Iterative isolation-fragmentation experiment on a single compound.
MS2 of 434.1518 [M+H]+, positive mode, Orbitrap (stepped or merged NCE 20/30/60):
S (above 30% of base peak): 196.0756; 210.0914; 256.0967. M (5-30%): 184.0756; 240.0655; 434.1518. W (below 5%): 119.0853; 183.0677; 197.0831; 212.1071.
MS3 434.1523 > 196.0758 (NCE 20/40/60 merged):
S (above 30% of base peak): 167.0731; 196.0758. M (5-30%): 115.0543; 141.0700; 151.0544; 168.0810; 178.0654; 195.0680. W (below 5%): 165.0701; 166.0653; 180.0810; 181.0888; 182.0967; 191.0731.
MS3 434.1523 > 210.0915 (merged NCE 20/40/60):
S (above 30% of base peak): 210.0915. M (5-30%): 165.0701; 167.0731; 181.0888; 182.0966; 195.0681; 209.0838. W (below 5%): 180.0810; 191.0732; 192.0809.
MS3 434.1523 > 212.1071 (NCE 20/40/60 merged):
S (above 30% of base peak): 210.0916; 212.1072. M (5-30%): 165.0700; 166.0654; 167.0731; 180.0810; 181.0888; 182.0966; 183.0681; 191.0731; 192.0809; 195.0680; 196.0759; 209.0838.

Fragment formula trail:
C26H25ClNO3+ -(C13H15ClO2)-> C13H10NO+
C26H25ClNO3+ -(C12H13ClO2)-> C14H12NO+
C26H25ClNO3+ -(C12H11ClO2)-> C14H14NO+
formula	C26H24ClNO3
smiles	CC(Oc1ccc2ncc(C=CC(=O)O)c(C3CC3)c2c1)c1c(Cl)cccc1C1CC1
